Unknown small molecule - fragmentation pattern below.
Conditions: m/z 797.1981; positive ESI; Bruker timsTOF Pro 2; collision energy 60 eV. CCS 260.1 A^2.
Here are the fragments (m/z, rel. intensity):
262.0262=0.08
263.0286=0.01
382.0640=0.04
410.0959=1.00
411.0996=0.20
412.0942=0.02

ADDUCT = [2M+Na]+
FORMULA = C19H18FN3O3S
SMILES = CS(=O)(=O)c1nc(C(=O)NC2(c3ccc(F)cc3)CCC2)c2ccccn12
